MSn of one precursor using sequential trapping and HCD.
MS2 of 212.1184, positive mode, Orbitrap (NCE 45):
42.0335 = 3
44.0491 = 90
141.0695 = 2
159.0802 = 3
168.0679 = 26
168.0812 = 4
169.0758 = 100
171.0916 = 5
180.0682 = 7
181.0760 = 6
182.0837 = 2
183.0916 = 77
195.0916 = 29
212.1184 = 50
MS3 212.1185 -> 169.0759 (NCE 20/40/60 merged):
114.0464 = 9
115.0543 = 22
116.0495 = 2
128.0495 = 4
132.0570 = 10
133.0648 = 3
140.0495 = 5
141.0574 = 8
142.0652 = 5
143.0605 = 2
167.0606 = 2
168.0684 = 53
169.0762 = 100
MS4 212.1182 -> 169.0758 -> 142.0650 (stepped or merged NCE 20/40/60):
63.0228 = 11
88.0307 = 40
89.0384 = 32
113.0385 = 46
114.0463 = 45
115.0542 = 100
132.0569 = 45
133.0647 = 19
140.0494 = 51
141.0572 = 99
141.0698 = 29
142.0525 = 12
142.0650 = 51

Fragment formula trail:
C13H14N3+ -(C2H5N)-> C11H9N2+ -(CHN)-> C10H8N+
Which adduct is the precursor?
[M+H]+
Provide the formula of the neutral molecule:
C13H13N3
Molecule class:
Organoheterocyclic compounds / Benzazepines
2D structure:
c1cnc2cc3c(cc2n1)C1CNCC3C1
Compound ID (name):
Varenicline
